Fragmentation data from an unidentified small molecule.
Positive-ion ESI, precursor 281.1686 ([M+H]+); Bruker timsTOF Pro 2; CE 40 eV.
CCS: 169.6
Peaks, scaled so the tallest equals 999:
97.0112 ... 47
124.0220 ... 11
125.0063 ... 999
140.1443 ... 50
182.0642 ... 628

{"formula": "C15H24N2OS", "smiles": "Cc1cc(C(=O)NC(C)CN2CCC(C)CC2)cs1"}
